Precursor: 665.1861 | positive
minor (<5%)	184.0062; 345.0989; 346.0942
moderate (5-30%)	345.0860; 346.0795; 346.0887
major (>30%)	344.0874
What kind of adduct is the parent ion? [2M+Na]+. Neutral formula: C14H16ClN5O2. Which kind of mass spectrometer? Bruker timsTOF Pro 2. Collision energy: 20 eV.
